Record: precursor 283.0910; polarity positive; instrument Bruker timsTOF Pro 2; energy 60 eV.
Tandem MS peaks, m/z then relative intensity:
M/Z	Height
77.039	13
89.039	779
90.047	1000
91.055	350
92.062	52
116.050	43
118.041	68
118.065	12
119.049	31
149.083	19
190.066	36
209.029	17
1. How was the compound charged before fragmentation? [M+H]+
2. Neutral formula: C16H14N2OS
3. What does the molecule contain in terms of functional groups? amide, nitrile, thioether, benzene ring
4. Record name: 3-{[(3-cyanophenyl)sulfanyl]methyl}-N-methylbenzamide
5. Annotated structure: CNC(=O)c1cccc(CSc2cccc(C#N)c2)c1
